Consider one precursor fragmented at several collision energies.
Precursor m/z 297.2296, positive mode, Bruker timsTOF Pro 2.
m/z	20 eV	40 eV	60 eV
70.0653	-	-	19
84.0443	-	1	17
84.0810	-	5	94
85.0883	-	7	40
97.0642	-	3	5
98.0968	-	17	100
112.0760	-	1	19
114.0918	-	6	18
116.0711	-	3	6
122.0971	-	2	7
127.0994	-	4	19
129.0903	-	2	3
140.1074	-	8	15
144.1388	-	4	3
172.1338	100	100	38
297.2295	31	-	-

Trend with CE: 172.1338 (C9H18NO2+) dominant early, 98.0968 (C6H12N+) dominant late.
- Selected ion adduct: [M+H]+
- Determine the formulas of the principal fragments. 172.1338 C9H18NO2+, 140.1074 C8H14NO+, 114.0918 C6H12NO+, 112.0760 C6H10NO+, 98.0968 C6H12N+, 85.0883 C5H11N+, 84.0810 C5H10N+, 84.0443 C4H6NO+
- Proposed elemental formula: C15H28N4O2
- Write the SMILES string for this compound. CCCn1c(C)nnc1CN1CC(COC)OC(C)(C)C1
